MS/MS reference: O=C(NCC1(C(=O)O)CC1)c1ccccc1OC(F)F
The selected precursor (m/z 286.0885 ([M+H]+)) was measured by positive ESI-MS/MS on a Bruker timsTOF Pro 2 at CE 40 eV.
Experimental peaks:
above 30% of base peak: 171.0255; 123.0253; 95.0297 | 5-30%: 121.0290 | below 5%: 75.0237; 143.0307
